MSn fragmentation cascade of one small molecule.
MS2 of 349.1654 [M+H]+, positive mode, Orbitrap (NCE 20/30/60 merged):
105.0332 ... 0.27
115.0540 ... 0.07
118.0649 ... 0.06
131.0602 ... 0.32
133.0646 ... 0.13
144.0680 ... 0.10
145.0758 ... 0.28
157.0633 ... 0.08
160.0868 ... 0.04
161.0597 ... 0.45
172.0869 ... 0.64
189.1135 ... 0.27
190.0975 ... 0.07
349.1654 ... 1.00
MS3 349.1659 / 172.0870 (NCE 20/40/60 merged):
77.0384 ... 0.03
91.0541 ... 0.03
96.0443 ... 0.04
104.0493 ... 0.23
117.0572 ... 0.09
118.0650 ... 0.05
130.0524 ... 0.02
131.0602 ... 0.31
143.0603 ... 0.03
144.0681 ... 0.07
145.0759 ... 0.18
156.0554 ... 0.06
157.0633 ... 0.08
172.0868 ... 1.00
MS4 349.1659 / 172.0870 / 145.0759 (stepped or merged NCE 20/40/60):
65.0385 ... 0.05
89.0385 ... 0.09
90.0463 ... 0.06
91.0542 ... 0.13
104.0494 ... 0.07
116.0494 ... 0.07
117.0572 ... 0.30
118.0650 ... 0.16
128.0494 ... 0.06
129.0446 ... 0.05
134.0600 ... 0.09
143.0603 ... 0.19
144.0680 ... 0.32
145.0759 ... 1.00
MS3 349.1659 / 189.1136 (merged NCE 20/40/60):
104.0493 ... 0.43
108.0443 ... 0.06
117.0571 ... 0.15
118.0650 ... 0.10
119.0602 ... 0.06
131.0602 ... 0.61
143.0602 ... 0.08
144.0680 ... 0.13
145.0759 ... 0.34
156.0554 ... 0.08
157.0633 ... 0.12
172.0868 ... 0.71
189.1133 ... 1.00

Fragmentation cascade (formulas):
C20H21N4O2+, minus C10H11NO2 gives C10H10N3+, minus CHN gives C9H9N2+
C20H21N4O2+, minus C10H8O2 gives C10H13N4+
FORMULA: C20H20N4O2
SMILES: Cn1cc(-c2ncccc2CNC(=O)CCC(=O)c2ccccc2)cn1
